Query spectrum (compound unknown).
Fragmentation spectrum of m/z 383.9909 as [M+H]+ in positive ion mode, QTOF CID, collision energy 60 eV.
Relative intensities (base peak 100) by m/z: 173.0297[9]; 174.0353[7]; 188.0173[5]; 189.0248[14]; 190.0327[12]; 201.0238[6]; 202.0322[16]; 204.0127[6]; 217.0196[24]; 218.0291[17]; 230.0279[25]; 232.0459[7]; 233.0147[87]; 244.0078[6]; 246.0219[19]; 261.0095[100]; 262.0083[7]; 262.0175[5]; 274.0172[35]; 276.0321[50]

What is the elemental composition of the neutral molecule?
C15H14BrNO4S
Enter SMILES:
CCOc1c(Br)cc(C=Cc2ncc(C(=O)O)s2)cc1OC
